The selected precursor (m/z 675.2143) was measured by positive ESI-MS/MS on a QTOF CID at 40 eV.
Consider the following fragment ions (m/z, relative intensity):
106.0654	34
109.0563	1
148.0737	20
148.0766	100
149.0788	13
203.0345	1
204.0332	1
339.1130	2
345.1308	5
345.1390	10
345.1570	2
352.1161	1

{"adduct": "[2M+H]+", "formula": "C16H14F3N3O2", "smiles": "CC(=O)Nc1ccc(CNC(=O)c2ccc(C(F)(F)F)cn2)cc1", "name": "N-[(4-acetamidophenyl)methyl]-5-(trifluoromethyl)pyridine-2-carboxamide"}
